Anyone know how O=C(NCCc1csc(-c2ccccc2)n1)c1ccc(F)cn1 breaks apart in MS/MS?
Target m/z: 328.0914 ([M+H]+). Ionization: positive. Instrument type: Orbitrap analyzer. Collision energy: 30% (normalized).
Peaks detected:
- dominant [> 30 %]: 188.0527
- intermediate [5–30 %]: 85.0105 / 328.0914 / 310.0810
- minor [≤ 5 %]: 176.0531
